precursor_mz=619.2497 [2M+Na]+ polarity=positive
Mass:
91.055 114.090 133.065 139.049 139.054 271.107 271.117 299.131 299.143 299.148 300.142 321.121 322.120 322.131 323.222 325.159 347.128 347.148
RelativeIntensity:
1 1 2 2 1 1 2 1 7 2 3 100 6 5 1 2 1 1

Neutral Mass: 298.1317
Formula: C17H18N2O3
Precursor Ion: C34H36N4NaO6+
Smiles: CCOc1ccc(C(=O)NC2CCOc3ccccc32)cn1
Instrument: Bruker timsTOF Pro 2
Collision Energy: 20/40/60 eV combined
Ccs: 243.3
